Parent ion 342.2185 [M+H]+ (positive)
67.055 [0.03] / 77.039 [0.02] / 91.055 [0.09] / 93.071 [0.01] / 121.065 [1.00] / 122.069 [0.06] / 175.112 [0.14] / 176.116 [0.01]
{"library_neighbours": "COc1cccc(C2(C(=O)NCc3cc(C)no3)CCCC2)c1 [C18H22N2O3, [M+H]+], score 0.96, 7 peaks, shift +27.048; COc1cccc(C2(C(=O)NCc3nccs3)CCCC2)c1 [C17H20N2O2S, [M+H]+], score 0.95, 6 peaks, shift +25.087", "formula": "C20H27N3O2", "rdbe": "9", "smiles": "COc1cccc(C2(C(=O)NCCCn3ccnc3C)CCCC2)c1", "instrument": "Bruker timsTOF Pro 2", "collision_energy": "60 eV", "ccs": "178.6"}
